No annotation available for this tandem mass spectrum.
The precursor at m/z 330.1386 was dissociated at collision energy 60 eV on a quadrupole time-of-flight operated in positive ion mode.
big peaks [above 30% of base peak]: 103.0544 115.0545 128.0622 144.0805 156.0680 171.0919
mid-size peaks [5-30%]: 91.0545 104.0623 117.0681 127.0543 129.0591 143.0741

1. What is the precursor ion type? [M+H]+
2. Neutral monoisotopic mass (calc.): 329.1310
3. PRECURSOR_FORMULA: C16H20N5OS+
4. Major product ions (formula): 171.0919 C11H11N2+, 156.0680 C10H8N2+, 103.0544 C8H7+
5. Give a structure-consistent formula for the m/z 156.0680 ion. C10H8N2+
6. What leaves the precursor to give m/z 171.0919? C5H9N3OS
7. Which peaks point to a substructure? 91.0545 = benzyl/tropylium
8. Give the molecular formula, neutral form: C16H19N5OS
9. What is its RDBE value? 10
10. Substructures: methoxy; aniline nitrogen; benzene ring; pyrazole
11. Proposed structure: COCCc1nsc(NCc2ccc(-n3cccn3)cc2C)n1
